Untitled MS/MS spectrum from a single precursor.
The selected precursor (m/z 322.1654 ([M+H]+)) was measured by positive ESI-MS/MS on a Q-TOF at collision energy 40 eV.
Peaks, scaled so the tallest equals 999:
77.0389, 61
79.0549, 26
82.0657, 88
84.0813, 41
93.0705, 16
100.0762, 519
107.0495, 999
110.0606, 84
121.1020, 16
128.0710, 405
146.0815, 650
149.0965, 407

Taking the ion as [M+H]+, the neutral mass is 322.1654 - 1.0073 = 321.1581 Da.
28 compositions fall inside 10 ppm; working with C17H23NO5 (+1.6 ppm; RDBE 7).
Fragments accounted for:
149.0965 C10H13O+, loss of C7H11NO4
146.0815 C6H12NO3+, loss of C11H12O2
128.0710 C6H10NO2+, loss of C11H14O3
107.0495 C7H7O+, loss of C10H17NO4
100.0762 C5H10NO+, loss of C12H14O4
Fragmentation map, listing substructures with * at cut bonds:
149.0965 *Cc1cccc(OC(C)C)c1
146.0815 *N1CCCC(O)(C(=O)O)C1
107.0495 *Cc1cccc(O*)c1
100.0762 *N1CCCC(*)(O)C1
What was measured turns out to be CC(C)Oc1cccc(CC(=O)N2CCCC(O)(C(=O)O)C2)c1, i.e. C17H23NO5.
FYI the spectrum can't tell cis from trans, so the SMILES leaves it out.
